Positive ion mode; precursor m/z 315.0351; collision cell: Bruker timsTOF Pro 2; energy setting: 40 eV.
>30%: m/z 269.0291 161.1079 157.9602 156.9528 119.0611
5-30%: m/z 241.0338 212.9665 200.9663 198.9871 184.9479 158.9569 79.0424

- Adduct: [M+H]+
- Based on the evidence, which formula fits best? C12H15BrN2O3
- Any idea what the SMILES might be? CC(C)CC(NC(=O)c1ccncc1Br)C(=O)O
- What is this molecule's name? (2S)-2-[(3-bromopyridin-4-yl)formamido]-4-methylpentanoic acid
